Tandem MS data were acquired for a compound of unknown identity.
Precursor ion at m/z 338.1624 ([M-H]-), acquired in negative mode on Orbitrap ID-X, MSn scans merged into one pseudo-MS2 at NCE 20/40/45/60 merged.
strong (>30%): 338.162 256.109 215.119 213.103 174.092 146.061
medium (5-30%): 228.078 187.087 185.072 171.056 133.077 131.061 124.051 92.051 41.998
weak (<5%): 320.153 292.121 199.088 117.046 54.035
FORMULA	C18H21N5O2
SMILES	CC(=NNC(=O)c1ccn(C)n1)c1ccc(NC(=O)C2CCC2)cc1
